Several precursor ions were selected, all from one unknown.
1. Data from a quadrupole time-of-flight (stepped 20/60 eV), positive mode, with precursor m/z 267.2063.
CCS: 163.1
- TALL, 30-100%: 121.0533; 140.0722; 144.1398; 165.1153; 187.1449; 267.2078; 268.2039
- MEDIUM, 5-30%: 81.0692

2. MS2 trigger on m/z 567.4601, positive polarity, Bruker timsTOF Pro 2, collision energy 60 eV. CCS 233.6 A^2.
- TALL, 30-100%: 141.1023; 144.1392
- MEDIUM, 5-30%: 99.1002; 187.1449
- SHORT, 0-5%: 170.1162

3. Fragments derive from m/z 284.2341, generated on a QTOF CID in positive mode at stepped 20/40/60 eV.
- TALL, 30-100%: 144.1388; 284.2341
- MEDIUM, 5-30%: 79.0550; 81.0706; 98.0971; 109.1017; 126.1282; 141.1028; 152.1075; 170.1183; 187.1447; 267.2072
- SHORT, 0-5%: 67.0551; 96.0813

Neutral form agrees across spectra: 283.2256 from 267.2063 as [M+H-NH3]+; 283.2264 from 567.4601 as [2M+H]+; 283.2268 from 284.2341 as [M+H]+.
formula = C15H29N3O2
fragments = from the [M+H-NH3]+ precursor, 187.1449 C9H19N2O2+, 165.1153 C10H15NO+, 144.1398 C8H18NO+, 140.0722 C7H10NO2+, 121.0533 C7H7NO+
smiles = NCC1CCC(NC(=O)N2CCCC(CCO)CC2)C1
name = N-[3-(aminomethyl)cyclopentyl]-4-(2-hydroxyethyl)azepane-1-carboxamide
